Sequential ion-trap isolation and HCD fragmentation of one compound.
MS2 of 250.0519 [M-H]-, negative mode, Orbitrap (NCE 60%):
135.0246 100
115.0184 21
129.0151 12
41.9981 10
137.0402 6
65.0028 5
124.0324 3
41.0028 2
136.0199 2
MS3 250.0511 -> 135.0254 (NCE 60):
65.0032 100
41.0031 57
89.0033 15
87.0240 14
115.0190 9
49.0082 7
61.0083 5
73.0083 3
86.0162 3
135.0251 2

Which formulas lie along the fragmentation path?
C12H9FNO4- -(C4H5NO3)-> C8H4FO-
What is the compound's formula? C12H10FNO4
SMILES: CC(NC(=O)c1cc2cc(F)ccc2o1)C(=O)O
